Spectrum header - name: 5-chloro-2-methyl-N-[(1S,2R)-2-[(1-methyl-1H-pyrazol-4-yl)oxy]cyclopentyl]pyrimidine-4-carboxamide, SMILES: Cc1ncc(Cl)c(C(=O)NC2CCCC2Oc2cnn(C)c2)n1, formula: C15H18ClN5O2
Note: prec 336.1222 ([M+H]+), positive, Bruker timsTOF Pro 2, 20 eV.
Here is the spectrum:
<peaks>
99.056 0.10;
127.007 0.03;
155.001 0.03;
165.102 0.06;
172.027 0.16;
210.080 1.00;
220.064 0.10;
238.074 0.42;
318.111 0.02;
336.122 0.51
</peaks>
